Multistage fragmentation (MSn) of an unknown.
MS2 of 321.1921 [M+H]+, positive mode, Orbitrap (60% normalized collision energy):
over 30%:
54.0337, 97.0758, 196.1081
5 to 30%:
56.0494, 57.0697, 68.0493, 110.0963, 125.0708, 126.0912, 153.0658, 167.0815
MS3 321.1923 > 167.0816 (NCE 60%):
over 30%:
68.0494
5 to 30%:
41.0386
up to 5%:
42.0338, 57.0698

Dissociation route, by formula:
C16H25N4O3+ -(C8H14N2O)-> C8H11N2O2+
Q: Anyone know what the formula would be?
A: C16H24N4O3
Q: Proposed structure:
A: CCN1C(=O)C2CN(Cc3nc(C(C)(C)C)co3)CCN2C1=O
